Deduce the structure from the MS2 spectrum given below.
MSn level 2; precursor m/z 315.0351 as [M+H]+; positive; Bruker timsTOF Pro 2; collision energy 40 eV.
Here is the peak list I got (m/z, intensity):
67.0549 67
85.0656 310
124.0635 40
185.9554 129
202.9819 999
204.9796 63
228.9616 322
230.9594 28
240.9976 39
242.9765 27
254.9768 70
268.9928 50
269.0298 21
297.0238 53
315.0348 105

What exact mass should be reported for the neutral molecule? 314.0266
What's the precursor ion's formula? C12H16BrN2O3+
Label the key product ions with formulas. 228.9616 C7H6BrN2O2+, 202.9819 C6H8BrN2O+, 85.0656 C5H9O+
Which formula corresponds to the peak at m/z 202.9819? C6H8BrN2O+
Precursor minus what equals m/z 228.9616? C5H10O
Proposed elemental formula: C12H15BrN2O3
Degree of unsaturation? 6
Which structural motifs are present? amide, methoxy, pyridine, aryl bromide
Canonical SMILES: COc1cc(NC(=O)C2CCCCO2)ncc1Br
